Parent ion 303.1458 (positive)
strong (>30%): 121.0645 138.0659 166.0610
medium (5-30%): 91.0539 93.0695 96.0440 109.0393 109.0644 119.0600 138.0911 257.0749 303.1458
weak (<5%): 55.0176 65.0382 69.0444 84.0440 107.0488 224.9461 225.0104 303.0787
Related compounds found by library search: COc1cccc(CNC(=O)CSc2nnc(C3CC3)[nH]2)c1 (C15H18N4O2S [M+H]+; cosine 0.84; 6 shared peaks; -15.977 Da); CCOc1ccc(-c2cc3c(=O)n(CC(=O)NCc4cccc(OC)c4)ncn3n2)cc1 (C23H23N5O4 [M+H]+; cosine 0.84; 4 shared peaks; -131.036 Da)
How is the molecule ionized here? [M+H]+
Molecular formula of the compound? C15H18N4O3
Fragment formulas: 166.0610 C7H8N3O2+; 138.0911 C8H12NO+; 138.0659 C6H8N3O+; 121.0645 C8H9O+; 91.0539 C7H7+
Known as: 2-(2-AMINO-4-METHYL-6-OXO-1,6-DIHYDROPYRIMIDIN-1-YL)-N-[(2-METHOXYPHENYL)METHYL]ACETAMIDE
Structure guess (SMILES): COc1ccccc1CNC(=O)Cn1c(N)nc(C)cc1=O
Instrument: Orbitrap ID-X
Which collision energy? stepped or merged NCE 15/20/60
